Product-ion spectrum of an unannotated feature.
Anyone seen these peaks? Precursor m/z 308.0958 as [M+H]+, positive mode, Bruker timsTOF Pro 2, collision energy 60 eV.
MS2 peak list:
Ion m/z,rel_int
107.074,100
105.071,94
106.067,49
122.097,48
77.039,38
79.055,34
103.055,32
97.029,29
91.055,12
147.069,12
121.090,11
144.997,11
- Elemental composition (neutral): C15H17NO4S
- Which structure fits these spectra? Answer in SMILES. Cc1cc(C)cc(NC(=O)CS(=O)(=O)c2ccoc2C)c1
- Identified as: N-(3,5-dimethylphenyl)-2-[(2-methylfuran-3-yl)sulfonyl]acetamide
